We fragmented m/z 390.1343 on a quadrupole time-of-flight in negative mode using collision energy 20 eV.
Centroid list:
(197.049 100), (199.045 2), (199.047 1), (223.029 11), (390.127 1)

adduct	[M-H]-
neutral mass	391.1411
formula	C18H22ClN5O3
precursor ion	C18H21ClN5O3-
fragments	223.029 C10H8ClN2O2-, 197.049 C9H10ClN2O-
groups	amide, urea, benzene ring, pyrazole, aryl chloride
smiles	O=C(NCCNC(=O)c1ccc(Cl)cc1)Nc1cnn(CC2CCCO2)c1
